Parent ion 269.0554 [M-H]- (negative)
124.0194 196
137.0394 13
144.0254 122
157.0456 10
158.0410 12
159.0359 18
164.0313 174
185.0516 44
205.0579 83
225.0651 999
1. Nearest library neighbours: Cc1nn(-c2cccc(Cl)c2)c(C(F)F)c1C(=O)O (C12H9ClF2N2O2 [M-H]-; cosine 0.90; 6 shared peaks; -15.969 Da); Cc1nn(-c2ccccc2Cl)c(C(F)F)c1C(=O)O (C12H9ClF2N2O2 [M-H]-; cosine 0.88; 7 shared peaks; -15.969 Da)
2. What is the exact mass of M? 270.0616
3. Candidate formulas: C8H19N2O2PS2 (+0.4 ppm), C11H14ClF3O2 (-2.8 ppm), C12H9F3N2O2 (+3.9 ppm); 33 CHNOPSFCl formulas within 10 ppm
4. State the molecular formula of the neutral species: C12H9F3N2O2
5. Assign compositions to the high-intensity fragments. 225.0651 C11H8F3N2-; 205.0579 C11H7F2N2-; 185.0516 C11H6FN2-
6. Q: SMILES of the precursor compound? Cc1nn(-c2cccc(F)c2)c(C(F)F)c1C(=O)O
7. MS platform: Bruker timsTOF Pro 2
8. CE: stepped 20/40/60 eV
9. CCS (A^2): 156.1
